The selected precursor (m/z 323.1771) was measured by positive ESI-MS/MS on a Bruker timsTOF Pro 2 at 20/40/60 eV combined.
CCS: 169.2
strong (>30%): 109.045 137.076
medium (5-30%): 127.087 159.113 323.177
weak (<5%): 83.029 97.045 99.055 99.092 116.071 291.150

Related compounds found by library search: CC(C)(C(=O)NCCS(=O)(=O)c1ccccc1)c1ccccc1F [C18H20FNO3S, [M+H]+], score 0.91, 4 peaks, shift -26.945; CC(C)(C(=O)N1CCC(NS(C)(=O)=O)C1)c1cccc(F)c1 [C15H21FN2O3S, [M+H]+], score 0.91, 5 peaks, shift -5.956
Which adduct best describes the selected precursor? [M+H]+
Based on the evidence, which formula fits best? C17H23FN2O3
Sum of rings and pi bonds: 7
Molecular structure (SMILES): O(C)C(=O)N1CCCN(C(=O)C(C)(C)c2cccc(F)c2)CC1
Common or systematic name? methyl 4-[2-(3-fluorophenyl)-2-methylpropanoyl]-1,4-diazepane-1-carboxylate
